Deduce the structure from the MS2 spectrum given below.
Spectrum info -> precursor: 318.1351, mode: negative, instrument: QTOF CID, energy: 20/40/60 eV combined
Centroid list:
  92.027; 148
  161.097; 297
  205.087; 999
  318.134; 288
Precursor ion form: [M-H]-. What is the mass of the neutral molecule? 319.1420. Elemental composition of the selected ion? C17H20NO5-. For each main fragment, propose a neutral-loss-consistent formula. 205.087 C12H13O3-; 161.097 C11H13O-; 92.027 C6H4O-. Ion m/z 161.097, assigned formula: C11H13O-. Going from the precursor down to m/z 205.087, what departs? C5H7NO2. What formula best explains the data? C17H21NO5. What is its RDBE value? 8. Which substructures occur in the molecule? carboxylic acid; amide; benzene ring; morpholine. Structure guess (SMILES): O=C(O)C1COCCN1C(=O)c1cccc(OC2CCCC2)c1.
